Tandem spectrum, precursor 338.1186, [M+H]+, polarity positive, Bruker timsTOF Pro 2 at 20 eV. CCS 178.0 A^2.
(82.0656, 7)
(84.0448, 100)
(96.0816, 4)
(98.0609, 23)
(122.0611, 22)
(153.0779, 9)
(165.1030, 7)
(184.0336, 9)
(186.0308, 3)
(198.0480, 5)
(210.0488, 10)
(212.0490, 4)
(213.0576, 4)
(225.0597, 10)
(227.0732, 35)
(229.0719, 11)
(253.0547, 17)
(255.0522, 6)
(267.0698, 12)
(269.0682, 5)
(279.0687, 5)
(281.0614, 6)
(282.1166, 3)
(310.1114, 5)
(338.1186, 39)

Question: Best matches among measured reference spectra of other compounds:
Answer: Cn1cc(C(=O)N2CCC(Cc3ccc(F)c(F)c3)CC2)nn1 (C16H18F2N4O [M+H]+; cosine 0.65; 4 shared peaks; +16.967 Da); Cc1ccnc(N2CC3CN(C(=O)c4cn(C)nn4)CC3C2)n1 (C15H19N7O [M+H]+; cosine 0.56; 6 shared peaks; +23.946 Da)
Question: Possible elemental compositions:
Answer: C15H17ClFN5O (+2.2 ppm), C9H19ClF3N5O3 (-4.5 ppm), C14H21ClFNO5 (+6.2 ppm); 65 CHNOPSFCl formulas within 10 ppm
Question: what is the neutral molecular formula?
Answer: C15H17ClFN5O
Question: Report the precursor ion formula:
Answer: C15H18ClFN5O+
Question: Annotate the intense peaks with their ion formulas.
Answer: 253.0547 C12H11ClFN2O+, 225.0597 C11H11ClFN2+, 210.0488 C11H10ClFN+, 184.0336 C9H8ClFN+, 153.0779 C6H9N4O+, 98.0609 C5H8NO+, 84.0448 C4H6NO+, 82.0656 C5H8N+
Question: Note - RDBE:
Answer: 9
Question: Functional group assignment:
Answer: amide, aniline nitrogen, benzene ring, piperazine, aryl fluoride, aryl chloride
Question: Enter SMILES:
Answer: CC1CN(c2ccc(Cl)c(F)c2)CCN1C(=O)c1cn(C)nn1
